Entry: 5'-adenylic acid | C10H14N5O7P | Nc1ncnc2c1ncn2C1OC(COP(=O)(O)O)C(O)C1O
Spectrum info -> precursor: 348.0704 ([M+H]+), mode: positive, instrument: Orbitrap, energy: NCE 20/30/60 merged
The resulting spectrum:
ABUNDANT (>30%)	136.0614
LESS ABUNDANT (5-30%)	97.0280
LOW ABUNDANCE (<5%)	119.0349; 137.0454; 348.0702
